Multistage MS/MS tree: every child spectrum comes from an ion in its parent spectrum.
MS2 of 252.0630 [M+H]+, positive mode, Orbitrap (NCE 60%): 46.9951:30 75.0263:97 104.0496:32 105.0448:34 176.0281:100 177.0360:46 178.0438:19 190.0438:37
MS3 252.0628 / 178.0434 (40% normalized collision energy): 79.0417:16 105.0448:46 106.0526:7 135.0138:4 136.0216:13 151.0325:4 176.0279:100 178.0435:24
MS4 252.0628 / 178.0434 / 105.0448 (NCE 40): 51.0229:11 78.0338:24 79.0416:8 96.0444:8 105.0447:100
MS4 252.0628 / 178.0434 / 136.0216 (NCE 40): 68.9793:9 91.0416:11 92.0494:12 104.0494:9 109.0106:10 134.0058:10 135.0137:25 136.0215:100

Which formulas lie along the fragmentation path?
C11H14N3S2+, minus C3H6S gives C8H8N3S+, minus CH2N2 gives C7H6NS+
1. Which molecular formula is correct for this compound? C11H13N3S2
2. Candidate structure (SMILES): CSCCNc1nc(-c2cccnc2)cs1
